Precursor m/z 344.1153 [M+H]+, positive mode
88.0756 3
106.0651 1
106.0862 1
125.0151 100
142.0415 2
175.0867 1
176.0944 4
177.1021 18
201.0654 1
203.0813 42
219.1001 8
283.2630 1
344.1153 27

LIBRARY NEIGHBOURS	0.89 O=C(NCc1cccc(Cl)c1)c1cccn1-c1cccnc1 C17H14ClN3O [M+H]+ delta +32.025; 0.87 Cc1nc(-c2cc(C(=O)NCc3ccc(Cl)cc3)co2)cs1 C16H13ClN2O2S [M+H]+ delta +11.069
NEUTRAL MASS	343.1088
FORMULA	C18H18ClN3O2
RDBE	11
GROUPS	lactam; urea; benzene ring; aryl chloride
SMILES	CN1C(=O)CCc2cc(NC(=O)NCc3ccc(Cl)cc3)ccc21
INSTRUMENT	Orbitrap ID-X
COLLISION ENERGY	NCE 30%
